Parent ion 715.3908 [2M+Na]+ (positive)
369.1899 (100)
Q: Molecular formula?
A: C18H26N4O3
Q: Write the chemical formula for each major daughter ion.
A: 369.1899 C18H26N4NaO3+
Q: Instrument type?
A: Bruker timsTOF Pro 2
Q: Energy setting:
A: 40 eV
Q: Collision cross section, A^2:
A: 262.9
